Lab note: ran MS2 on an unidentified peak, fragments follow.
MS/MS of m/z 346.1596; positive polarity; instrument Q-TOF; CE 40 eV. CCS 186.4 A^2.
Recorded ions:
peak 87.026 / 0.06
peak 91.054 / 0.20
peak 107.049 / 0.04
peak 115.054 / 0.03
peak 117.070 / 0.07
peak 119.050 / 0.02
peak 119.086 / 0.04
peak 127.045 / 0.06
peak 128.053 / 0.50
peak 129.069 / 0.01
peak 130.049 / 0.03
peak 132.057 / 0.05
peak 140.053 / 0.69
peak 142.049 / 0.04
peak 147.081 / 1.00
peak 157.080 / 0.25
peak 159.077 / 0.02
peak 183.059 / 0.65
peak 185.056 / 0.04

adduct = [M+H]+
neutral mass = 345.1511
precursor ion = C18H24N3O2S+
fragments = 183.059 C8H11N2OS+; 157.080 C7H13N2S+; 147.081 C10H11O+; 140.053 C7H10NS+; 128.053 C6H10NS+; 127.045 C6H9NS+; 117.070 C9H9+; 91.054 C7H7+
diagnostic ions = 91.054 = benzyl/tropylium
formula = C18H23N3O2S
rdbe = 9
groups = methoxy; urea; benzene ring; thiazole
smiles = COc1cccc2c1CCC2NC(=O)NCCc1nc(C)c(C)s1
